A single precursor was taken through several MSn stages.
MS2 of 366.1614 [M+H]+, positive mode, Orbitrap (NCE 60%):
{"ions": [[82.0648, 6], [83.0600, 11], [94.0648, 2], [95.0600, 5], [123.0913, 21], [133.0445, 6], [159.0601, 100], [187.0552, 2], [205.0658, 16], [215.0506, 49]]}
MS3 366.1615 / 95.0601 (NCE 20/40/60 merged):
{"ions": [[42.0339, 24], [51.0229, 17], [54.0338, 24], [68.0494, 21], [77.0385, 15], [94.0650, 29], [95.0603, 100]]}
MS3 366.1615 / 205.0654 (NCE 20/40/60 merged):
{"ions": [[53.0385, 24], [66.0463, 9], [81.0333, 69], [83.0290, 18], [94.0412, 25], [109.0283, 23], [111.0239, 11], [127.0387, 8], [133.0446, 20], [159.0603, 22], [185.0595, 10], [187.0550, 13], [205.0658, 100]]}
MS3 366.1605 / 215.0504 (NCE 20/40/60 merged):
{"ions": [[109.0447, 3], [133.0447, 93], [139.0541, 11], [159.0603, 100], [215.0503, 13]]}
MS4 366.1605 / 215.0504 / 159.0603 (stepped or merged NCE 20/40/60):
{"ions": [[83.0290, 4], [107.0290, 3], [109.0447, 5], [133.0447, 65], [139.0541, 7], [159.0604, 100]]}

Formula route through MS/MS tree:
C21H21FN3O2+, minus C16H14FNO2 gives C5H7N2+
C21H21FN3O2+, minus C8H13N3 gives C13H8FO2+, minus C2O2 gives C11H8F+
Formula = C21H20FN3O2
Smiles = c1cc(Oc2cccc(C(=O)N3CC(Cn4ccnc4C)C3)c2)ccc1F
